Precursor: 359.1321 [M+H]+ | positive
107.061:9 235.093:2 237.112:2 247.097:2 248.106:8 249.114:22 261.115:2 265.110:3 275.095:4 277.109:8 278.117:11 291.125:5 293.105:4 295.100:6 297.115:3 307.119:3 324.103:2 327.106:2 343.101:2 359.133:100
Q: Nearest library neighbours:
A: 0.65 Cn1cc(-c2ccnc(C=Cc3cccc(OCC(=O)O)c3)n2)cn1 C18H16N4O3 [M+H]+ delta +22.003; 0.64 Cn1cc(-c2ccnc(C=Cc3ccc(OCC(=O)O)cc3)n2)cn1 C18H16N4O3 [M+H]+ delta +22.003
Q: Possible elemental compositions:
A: C18H16F2N4O2 (+1.9 ppm), C10H20F6N4OS (-3.8 ppm), C20H23ClN2S (-6.2 ppm); 93 CHNOPSFCl formulas within 10 ppm
Q: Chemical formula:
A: C18H16F2N4O2
Q: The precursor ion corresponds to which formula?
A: C18H17F2N4O2+
Q: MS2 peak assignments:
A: 307.119 C17H15N4O2+; 293.105 C16H13N4O2+
Q: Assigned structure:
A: FC(F)Oc1ccc(C=Cc2nccc(-c3cnn(C)c3)n2)cc1OC
Q: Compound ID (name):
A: 2-{2-[4-(difluoromethoxy)-3-methoxyphenyl]ethenyl}-4-(1-methyl-1H-pyrazol-4-yl)pyrimidine
Q: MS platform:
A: Bruker timsTOF Pro 2
Q: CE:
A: stepped 20/40/60 eV
Q: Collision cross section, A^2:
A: 191.7
